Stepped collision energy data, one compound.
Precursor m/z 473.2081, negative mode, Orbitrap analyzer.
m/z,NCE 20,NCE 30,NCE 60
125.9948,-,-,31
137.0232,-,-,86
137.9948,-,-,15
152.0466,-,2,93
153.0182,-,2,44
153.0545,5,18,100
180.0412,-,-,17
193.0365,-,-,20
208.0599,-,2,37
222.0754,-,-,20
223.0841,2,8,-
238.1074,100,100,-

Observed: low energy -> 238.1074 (C12H16NO4-) base peak; high energy -> 153.0545 (C8H9O3-) base peak.
{"adduct": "[M-H]-", "fragments": "238.1074 C12H16NO4-; 222.0754 C11H12NO4-; 208.0599 C10H10NO4-; 180.0412 C9H8O4-; 153.0545 C8H9O3-; 152.0466 C8H8O3-", "formula": "C28H30N2O5", "smiles": "CCN(C(=O)c1cc(OC)c(OC)c(OC)c1)C(c1ccc(OC)cc1)c1c[nH]c2ccccc12"}
